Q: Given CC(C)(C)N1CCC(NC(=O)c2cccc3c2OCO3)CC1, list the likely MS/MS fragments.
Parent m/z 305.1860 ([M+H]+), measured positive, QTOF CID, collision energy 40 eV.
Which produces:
- HIGH [30-100%]: 84.0814	149.0237
- MID [5-30%]: 166.0503	232.0971	249.1245
Ion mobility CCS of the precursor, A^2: 172.5
